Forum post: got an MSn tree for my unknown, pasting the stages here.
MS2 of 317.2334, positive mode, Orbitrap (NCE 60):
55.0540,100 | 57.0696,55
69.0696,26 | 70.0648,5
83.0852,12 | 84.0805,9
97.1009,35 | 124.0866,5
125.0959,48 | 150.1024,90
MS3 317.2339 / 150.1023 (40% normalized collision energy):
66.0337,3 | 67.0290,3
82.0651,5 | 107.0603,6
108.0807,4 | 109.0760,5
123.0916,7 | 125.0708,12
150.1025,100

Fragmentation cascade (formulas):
C18H29N4O+, minus C10H17NO gives C8H12N3+
Question: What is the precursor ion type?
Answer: [M+H]+
Question: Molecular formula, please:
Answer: C18H28N4O
Question: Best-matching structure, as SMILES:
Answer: Cc1cc(C)nc(N2CCN(C(=O)C3C(C)(C)C3(C)C)CC2)n1
